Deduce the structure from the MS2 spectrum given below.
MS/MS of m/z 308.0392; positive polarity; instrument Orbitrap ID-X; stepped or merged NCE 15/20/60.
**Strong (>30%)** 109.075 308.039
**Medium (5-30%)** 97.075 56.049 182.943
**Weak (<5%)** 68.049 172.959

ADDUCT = [M+H]+
NEUTRAL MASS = 307.0320
PRECURSOR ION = C13H15BrN3O+
FRAGMENTS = 97.075 C5H9N2+
FORMULA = C13H14BrN3O
RDBE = 8
GROUPS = amide; benzene ring; pyrazole; aryl bromide
NAME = 3-bromo-N-[(1,5-dimethyl-1H-pyrazol-4-yl)methyl]benzamide
SMILES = Cc1c(CNC(=O)c2cccc(Br)c2)cnn1C
